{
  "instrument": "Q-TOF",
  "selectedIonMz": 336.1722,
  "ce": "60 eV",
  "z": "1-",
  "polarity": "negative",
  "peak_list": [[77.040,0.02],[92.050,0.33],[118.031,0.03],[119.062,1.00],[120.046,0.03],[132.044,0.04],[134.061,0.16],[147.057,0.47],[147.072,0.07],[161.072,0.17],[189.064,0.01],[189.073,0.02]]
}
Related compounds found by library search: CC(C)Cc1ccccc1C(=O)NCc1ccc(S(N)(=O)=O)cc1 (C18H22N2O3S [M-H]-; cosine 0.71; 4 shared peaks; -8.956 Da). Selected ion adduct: [M-H]-. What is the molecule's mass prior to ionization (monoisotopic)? 337.1790. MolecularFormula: C20H23N3O2. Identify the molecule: N-[(3-acetamidophenyl)methyl]-3-methyl-2-phenylazetidine-1-carboxamide. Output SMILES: CC(=O)Nc1cccc(CNC(=O)N2CC(C)C2c2ccccc2)c1.
